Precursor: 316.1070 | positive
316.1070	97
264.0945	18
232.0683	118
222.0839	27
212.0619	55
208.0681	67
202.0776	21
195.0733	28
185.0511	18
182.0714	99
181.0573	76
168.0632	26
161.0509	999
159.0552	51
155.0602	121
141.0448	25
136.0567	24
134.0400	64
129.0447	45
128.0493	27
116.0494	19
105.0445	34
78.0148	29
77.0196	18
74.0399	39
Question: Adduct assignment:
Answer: [M+H]+
Question: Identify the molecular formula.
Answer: C14H13F4N3O
Question: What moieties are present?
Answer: benzene ring; morpholine; pyrimidine
Question: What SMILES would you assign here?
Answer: FC(F)c1nc(N2CCOC(C(F)F)C2)c2ccccc2n1
Question: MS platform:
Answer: Orbitrap ID-X
Question: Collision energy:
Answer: 60% (normalized)
